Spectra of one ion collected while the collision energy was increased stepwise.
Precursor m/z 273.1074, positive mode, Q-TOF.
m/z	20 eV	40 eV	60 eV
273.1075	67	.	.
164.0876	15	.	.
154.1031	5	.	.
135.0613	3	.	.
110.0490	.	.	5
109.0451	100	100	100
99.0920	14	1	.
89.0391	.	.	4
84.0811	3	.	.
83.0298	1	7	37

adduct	[M+H]+
formula	C12H17FN2O2S
smiles	CN(C)C1CN(S(=O)(=O)Cc2cccc(F)c2)C1
